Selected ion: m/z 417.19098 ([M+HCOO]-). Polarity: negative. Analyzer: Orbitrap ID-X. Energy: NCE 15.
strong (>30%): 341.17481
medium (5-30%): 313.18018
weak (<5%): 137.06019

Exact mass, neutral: 372.1937. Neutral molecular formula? C22H28O5. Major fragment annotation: 341.17481 C21H25O4-, 313.18018 C20H25O3-, 137.06019 C8H9O2-. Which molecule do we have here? meprednisone. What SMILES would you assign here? CC1CC2C3CCC4=CC(=O)C=CC4(C)C3C(=O)CC2(C)C1(O)C(=O)CO.
